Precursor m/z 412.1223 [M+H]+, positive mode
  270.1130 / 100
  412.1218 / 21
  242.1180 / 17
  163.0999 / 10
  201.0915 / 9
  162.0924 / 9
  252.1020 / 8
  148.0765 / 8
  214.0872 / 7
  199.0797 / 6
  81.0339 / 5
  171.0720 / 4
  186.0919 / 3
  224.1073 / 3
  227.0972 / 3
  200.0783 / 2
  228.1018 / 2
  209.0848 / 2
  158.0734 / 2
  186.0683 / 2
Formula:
C22H21NO5S
Label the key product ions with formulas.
270.1130 C16H16NO3+, 252.1020 C16H14NO2+, 242.1180 C15H16NO2+, 214.0872 C13H12NO2+, 163.0999 C10H13NO+, 162.0924 C10H12NO+, 148.0765 C9H10NO+, 81.0339 C5H5O+
Unsaturation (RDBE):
13
Functional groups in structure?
amide, sulfone, methoxy, benzene ring, furan
Elucidated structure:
COc1ccc2c(c1)CCCN2C(=O)c1ccc(CS(=O)(=O)c2ccccc2)o1
Instrument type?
Bruker timsTOF Pro 2
CE:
20/40/60 eV combined
Collision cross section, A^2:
199.7
